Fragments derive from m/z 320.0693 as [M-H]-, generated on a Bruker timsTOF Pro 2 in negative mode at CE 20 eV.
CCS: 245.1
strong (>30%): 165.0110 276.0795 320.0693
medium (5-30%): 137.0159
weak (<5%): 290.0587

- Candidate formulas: C16H16ClNO4 (-0.7 ppm), C11H17Cl2N5O2 (+2.0 ppm), C9H13ClF5N5 (-4.3 ppm); 74 CHNOPSFCl formulas within 10 ppm
- Molecular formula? C16H16ClNO4
- What's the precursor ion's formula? C16H15ClNO4-
- Main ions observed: 276.0795 C15H15ClNO2-; 165.0110 C9H6ClO-; 137.0159 C8H6Cl-
- Observed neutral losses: CO2 (carbon dioxide) to 276.0795
- Detected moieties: carboxylic acid, amide, benzene ring, pyrrolidine, furan, aryl chloride
- Output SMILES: Cc1c(C(=O)N2CCC(C)(C(=O)O)C2)oc2c(Cl)cccc12
